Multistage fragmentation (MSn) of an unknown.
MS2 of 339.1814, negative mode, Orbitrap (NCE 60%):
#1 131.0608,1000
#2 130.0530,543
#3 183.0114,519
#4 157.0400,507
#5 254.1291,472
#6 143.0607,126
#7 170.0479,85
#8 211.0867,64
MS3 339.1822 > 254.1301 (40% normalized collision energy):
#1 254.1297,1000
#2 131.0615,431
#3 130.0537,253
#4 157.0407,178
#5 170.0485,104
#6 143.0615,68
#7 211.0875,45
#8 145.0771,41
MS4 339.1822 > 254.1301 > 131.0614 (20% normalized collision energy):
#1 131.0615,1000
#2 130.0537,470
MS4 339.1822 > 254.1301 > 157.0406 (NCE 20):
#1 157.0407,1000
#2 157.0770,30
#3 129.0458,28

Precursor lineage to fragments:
C19H23N4O2- -(C4H7NO)-> C15H16N3O- -(C7H9NO)-> C8H7N2-
C19H23N4O2- -(C4H7NO)-> C15H16N3O- -(C6H11N)-> C9H5N2O-
Adduct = [M-H]-
Formula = C19H24N4O2
Smiles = C1(C(=O)Nc2ccc3[nH]c(C(=O)NC)cc3c2)CCN(C2CC2)CC1
